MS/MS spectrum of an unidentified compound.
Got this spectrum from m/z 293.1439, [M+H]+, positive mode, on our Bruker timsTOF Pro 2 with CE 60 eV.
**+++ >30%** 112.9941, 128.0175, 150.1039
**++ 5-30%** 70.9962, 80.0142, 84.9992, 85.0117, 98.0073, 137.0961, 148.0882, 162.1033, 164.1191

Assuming [M+H]+, subtracting the adduct gives 293.1439 - 1.0073 = 292.1366 Da for the neutral.
We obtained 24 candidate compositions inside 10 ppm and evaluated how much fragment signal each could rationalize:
C11H21FN4O2S -1.0 ppm, 100%
C12H25N2O2PS -2.8 ppm, 100%
C14H20N4OS +2.9 ppm, 100%
Parsimony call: C14H20N4OS (+2.9 ppm, RDBE 7) beats C11H21FN4O2S, which covers the fragments equally but needs more heteroatom kinds.
Fragment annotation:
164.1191 C9H14N3+, loss of C5H7NOS
162.1033 C9H12N3+, loss of C5H9NOS
150.1039 C8H12N3+, loss of C6H9NOS
148.0882 C8H10N3+, loss of C6H11NOS
128.0175 C5H6NOS+, loss of C9H15N3
98.0073 C4H4NS+, loss of C10H17N3O
84.9992 C3H3NS+, loss of C11H18N3O
The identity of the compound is COc1cc(CN(C)c2nc(C)cc(C(C)C)n2)sn1, formula C14H20N4OS.
